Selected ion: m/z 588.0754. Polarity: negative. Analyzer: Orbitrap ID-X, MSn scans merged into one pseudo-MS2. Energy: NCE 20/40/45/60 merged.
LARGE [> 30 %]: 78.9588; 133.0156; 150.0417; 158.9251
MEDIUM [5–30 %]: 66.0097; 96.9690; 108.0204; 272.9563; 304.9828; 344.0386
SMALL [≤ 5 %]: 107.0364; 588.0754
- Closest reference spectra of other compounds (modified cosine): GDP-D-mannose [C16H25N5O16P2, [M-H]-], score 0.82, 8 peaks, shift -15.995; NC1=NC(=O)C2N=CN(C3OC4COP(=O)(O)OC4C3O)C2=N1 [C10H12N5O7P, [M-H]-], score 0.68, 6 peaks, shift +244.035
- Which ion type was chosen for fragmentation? [M-H]-
- Best-fit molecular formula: C16H25N5O15P2
- Interpret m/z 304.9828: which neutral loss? C10H13N5O5
- How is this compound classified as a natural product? Carbohydrates; Nucleosides
- In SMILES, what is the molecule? CC1OC(OP(=O)(O)OP(=O)(O)OCC2OC(n3cnc4c(=O)nc(N)[nH]c43)C(O)C2O)C(O)C(O)C1O
- Name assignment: GDP-L-fucose
- Taxonomic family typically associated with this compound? Hominidae
